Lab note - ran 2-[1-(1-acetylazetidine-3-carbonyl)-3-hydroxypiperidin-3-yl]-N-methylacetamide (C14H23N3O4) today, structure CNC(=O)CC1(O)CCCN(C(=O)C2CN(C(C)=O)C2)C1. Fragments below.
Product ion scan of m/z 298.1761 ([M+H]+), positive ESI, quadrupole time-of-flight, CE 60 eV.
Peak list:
above 30% of base peak:
96.0810 [C6H10N+]
5-30%:
79.0547 [C6H7+], 136.0759 [C8H10NO+], 81.0704 [C6H9+], 112.0759 [C6H10NO+], 80.0495 [C5H6N+], 124.0753 [C7H10NO+], 81.0569 [C5H7N+]
CCS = 158.5
